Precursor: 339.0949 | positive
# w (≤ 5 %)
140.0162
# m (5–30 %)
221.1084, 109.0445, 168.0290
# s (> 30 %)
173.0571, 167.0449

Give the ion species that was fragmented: [M+H]+. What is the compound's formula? C16H13F3N2O3. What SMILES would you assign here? O=C(O)c1ccc(C(=O)NC(CC(F)(F)F)c2ccccc2)nc1. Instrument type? Orbitrap ID-X. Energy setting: 20% (normalized).
